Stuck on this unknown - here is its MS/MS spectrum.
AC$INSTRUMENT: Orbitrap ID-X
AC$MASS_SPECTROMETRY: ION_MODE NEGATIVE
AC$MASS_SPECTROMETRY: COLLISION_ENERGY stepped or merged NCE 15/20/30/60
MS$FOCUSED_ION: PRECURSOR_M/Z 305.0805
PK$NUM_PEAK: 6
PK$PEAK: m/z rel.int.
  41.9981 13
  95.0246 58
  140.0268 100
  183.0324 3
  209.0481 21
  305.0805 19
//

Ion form [M-H]-; neutral M computed as 305.0805 + 1.0073 = 306.0878.
Of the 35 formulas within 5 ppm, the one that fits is C14H15ClN4O2 (-1.9 ppm, RDBE 9).
Top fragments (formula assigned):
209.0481 C10H10ClN2O-, loss of C4H4N2O
183.0324 C8H8ClN2O-, loss of C6H6N2O
140.0268 C7H7ClN-, loss of C7H7N3O2
95.0246 C4H3N2O-, loss of C10H11ClN2O
41.9981 CNO-, loss of C13H14ClN3O; cyanate
Pieces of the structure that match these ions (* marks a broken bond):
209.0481 *CCNC(=O)Nc1cccc(Cl)c1C
183.0324 *NC(=O)Nc1cccc(Cl)c1C
140.0268 *Nc1cccc(Cl)c1C
95.0246 *n1ncccc1=O
The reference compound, c1ccc(NC(=O)NCCn2ncccc2=O)c(C)c1Cl, has the formula C14H15ClN4O2.
